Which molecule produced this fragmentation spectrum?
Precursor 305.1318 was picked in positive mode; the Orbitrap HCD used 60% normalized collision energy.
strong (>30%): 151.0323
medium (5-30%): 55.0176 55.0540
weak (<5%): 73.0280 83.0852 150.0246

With [M+H]+ as the ion type, we get M = 305.1318 - 1.0073 = 304.1245.
Accurate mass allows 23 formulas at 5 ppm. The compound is C16H20N2O2S (-0.1 ppm, 8 rings plus double bonds).
Annotated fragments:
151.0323 C7H7N2S+, loss of C9H14O2
83.0852 C6H11+, loss of C10H10N2O2S
73.0280 C3H5O2+, loss of C13H16N2S
55.0540 C4H7+, loss of C12H14N2O2S
55.0176 C3H3O+, loss of C13H18N2OS
Annotation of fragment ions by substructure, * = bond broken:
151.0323 *Sc1nc2ccccc2n1*
83.0852 *C1CCCCC1
73.0280 *CCC(=O)O
55.0176 *CCC(*)=O
Identified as O=C(O)CCSc1nc2ccccc2n1C1CCCCC1 (molecular formula C16H20N2O2S).
